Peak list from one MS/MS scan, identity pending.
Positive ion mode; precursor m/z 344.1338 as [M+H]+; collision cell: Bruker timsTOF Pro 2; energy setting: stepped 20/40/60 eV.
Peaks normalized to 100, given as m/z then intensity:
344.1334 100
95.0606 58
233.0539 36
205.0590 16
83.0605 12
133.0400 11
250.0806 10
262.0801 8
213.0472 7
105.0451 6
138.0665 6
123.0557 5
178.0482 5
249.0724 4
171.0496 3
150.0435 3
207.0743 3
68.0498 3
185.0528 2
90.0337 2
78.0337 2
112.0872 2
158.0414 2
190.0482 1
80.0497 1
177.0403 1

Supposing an [M+H]+ ion, M works out to 344.1338 - 1.0073 = 343.1265 Da.
Elemental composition C14H16F3N5O2 (+2.7 ppm, RDBE 8), picked from 60 formulas within 10 ppm.
How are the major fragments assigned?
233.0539 C9H8F3N2O2+, loss of C5H9N3
205.0590 C8H8F3N2O+, loss of C6H9N3O
133.0400 C7H5N2O+, loss of C7H12F3N3O
95.0606 C5H7N2+, loss of C9H10F3N3O2
83.0605 C4H7N2+, loss of C10H10F3N3O2
Interpreted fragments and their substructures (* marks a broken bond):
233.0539 *C(=O)NCc1ccnc(OCC(F)(F)F)c1
205.0590 *NCc1ccnc(OCC(F)(F)F)c1
133.0400 *C(=O)NCc1ccnc(*)c1
95.0606 *Cc1c[nH]nc1C
Matched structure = 3-[(3-methyl-1H-pyrazol-4-yl)methyl]-1-{[2-(2,2,2-trifluoroethoxy)pyridin-4-yl]methyl}urea, C14H16F3N5O2, Cc1n[nH]cc1CNC(=O)NCc1ccnc(OCC(F)(F)F)c1
